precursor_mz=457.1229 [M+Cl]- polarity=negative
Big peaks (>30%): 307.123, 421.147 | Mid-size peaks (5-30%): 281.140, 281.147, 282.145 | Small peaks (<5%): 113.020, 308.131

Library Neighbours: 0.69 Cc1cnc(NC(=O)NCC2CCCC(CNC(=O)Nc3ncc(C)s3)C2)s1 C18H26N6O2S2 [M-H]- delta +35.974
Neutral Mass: 422.1559
Formula: C18H26N6O2S2
Precursor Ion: C18H26ClN6O2S2-
Smiles: n1c(C)csc1NC(=O)NCC1CCCC(CNC(=O)Nc2nc(C)cs2)C1
Instrument: Bruker timsTOF Pro 2
Collision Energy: 20 eV
Ccs: 214.8
